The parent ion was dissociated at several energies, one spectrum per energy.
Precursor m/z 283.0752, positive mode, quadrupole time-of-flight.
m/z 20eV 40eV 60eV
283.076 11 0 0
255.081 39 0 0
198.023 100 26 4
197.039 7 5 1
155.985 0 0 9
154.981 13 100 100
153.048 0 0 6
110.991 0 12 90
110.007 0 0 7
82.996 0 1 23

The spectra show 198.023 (C8H8NO3S+) as the strongest signal at low energy, with 154.981 (C6H3O3S+) taking its place at high energy.
Question: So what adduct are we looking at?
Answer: [M+H]+
Question: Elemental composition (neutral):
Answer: C12H14N2O4S
Question: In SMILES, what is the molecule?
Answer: CC1(C)C(=O)NCCN1C(=O)c1ccc(C(=O)O)s1
Question: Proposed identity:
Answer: 5-(2,2-dimethyl-3-oxopiperazine-1-carbonyl)thiophene-2-carboxylic acid
